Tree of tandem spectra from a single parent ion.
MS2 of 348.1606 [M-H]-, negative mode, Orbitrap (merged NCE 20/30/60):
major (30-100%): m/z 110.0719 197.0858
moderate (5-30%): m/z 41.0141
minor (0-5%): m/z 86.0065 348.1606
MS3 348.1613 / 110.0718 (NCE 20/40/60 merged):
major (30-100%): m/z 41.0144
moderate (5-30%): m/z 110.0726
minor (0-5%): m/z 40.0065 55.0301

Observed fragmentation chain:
C15H22N7OS-, minus C10H14N4OS gives C5H8N3-
1. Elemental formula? C15H23N7OS
2. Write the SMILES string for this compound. C(C)c1nsc(N2CCN(C(=O)Nc3cn(C)nc3CC)CC2)n1
